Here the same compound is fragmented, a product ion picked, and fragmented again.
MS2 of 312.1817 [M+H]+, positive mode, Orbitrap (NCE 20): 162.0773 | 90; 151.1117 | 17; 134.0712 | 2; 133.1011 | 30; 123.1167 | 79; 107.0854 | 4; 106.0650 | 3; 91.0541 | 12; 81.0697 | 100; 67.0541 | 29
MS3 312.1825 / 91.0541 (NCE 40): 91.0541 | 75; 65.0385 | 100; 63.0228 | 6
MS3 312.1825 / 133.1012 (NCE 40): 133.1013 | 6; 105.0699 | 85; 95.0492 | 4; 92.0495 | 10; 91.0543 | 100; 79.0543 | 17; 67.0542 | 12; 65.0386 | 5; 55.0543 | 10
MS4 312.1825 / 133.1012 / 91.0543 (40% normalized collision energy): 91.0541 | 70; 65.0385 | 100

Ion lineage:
C17H22N5O+, minus C10H15N5O gives C7H7+
C17H22N5O+, minus C7H9N5O gives C10H13+, minus C3H6 gives C7H7+
- Provide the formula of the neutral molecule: C17H21N5O
- Proposed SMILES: C1(C(=O)Nc2ccccc2-c2nn[nH]n2)CCC(C2CC2)CC1
